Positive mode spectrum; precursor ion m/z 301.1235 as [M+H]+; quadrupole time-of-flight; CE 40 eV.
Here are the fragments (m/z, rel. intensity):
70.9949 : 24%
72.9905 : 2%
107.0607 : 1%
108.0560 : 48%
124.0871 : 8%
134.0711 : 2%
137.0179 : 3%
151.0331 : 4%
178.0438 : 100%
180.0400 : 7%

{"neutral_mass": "300.1157", "precursor_ion": "C14H17N6S+", "fragments": "178.0438 C8H8N3S+, 124.0871 C6H10N3+, 108.0560 C5H6N3+", "formula": "C14H16N6S", "rdbe": "10", "groups": "aniline nitrogen, pyrazole, thiazole, pyrimidine", "smiles": "Cc1cc(NCc2csc(-c3ccn(C)n3)n2)nc(C)n1"}
